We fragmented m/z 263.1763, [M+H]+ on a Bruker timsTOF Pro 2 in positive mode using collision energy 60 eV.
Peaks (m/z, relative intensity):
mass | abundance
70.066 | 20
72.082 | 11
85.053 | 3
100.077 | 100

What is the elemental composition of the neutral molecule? C15H22N2O2. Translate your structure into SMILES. CC(C)c1ccc(NC(=O)C2COCCN2C)cc1. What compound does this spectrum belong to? 4-methyl-N-[4-(propan-2-yl)phenyl]morpholine-3-carboxamide.
